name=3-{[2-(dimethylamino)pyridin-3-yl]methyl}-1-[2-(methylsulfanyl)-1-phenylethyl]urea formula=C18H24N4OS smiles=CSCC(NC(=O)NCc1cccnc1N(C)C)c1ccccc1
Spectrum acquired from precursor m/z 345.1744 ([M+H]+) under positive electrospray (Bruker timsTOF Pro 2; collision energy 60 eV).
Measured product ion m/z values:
# up to 5%
108.081 [C7H10N+] / 119.061 [C7H7N2+] / 135.027 [C8H7S+]
# 5 to 30%
65.039 / 94.065 [C6H8N+] / 103.054 [C8H7+] / 104.061 [C8H8+] / 108.068 [C6H8N2+] / 123.092 [C7H11N2+] / 136.034 [C8H8S+]
# over 30%
92.050 [C6H6N+] / 135.092 [C8H11N2+]
